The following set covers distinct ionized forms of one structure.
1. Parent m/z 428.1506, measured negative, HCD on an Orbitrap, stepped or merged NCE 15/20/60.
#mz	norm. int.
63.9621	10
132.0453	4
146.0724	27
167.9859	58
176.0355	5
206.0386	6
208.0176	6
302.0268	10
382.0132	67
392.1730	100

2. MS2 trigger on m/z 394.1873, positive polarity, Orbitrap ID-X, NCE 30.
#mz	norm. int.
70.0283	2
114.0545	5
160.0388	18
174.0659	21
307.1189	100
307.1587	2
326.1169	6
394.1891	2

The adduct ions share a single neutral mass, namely 393.1812 from 428.1506 as [M+Cl]-; 393.1800 from 394.1873 as [M+H]+.
Formula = C21H23N5O3
Fragments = from the [M+H]+ precursor, 307.1189 C17H15N4O2+, 174.0659 C9H8N3O+, 160.0388 C9H6NO2+, 114.0545 C5H8NO2+
Smiles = Cc1c(NC(=O)c2cnc3c(c2)c(C)nn3C)cccc1C(=O)N1CCOCC1
